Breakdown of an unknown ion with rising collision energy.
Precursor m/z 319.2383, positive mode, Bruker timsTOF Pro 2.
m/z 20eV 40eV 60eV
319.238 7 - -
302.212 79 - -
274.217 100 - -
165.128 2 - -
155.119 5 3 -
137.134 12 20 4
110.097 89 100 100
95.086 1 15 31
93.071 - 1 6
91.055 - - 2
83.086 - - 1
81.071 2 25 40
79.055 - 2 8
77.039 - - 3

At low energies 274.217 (C18H28NO+) dominates the spectrum; 110.097 (C7H12N+) does so at high energies.
ADDUCT	[M+H]+
FORMULA	C19H30N2O2
SMILES	C1(C(N)=O)C2CCCC2CN1C(=O)C1CCC2CCCCC2C1
